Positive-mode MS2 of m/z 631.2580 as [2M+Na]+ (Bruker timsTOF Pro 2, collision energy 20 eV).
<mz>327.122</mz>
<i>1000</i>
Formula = C15H17FN4O2
